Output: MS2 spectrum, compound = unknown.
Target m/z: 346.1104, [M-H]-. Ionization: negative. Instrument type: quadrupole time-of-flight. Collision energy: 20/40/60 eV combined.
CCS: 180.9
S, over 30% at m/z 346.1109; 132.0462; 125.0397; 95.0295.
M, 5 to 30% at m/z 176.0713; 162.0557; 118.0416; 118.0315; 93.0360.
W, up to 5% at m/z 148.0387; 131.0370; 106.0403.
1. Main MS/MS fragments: 176.0713 C10H10NO2-; 162.0557 C9H8NO2-; 148.0387 C8H6NO2-; 118.0416 C8H6O-; 95.0295 C6H4F-
2. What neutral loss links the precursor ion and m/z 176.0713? C8H7FO3
3. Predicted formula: C18H18FNO5
4. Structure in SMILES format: C(CO)NC(=O)c1ccc(OCc2ccc(F)cc2C(=O)OC)cc1
